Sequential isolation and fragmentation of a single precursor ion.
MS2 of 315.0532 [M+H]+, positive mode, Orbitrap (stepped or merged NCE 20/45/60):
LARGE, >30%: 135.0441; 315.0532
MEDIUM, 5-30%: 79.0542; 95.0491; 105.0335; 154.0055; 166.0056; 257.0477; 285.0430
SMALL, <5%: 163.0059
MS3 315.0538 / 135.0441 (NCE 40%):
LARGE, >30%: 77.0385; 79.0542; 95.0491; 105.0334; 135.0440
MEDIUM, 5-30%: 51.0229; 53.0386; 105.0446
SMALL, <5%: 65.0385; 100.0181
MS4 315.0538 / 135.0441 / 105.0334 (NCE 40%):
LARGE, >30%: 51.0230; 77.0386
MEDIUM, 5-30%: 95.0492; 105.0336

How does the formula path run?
C16H12ClN2O3+, minus C8H5ClN2O gives C8H7O2+, minus CH2O gives C7H5O+
Chemical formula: C16H11ClN2O3
Suggested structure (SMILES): O1COc2cccc(Cc3nc4cc(Cl)ccc4c(=O)[nH]3)c21
